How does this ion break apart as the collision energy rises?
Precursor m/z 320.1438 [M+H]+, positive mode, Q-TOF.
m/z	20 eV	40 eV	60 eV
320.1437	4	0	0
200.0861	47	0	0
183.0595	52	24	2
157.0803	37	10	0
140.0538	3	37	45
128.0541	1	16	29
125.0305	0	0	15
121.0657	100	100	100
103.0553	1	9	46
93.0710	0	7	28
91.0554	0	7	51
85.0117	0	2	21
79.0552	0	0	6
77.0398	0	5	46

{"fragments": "200.0861 C8H14N3OS+, 183.0595 C8H11N2OS+, 157.0803 C7H13N2S+, 140.0538 C7H10NS+, 128.0541 C6H10NS+, 125.0305 C6H7NS+, 121.0657 C8H9O+, 103.0553 C8H7+", "formula": "C16H21N3O2S", "smiles": "CCc1nc(CCNC(=O)NC2CCCc3occc32)cs1"}
